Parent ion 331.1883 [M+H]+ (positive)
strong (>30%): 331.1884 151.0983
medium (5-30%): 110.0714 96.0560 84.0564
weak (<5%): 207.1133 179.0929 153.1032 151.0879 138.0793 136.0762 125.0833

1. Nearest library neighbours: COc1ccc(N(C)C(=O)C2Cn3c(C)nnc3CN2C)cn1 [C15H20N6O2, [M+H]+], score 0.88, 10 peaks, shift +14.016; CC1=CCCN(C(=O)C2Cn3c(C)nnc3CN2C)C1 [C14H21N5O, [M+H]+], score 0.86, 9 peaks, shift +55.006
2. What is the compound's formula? C16H22N6O2
3. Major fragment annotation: 151.0983 C7H11N4+; 110.0714 C5H8N3+; 84.0564 C3H6N3+
4. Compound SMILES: CCc1nc(OC)ccc1NC(=O)C1Cn2c(C)nnc2CN1C
5. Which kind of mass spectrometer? Bruker timsTOF Pro 2
6. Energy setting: stepped 20/40/60 eV
7. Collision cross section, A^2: 182.8
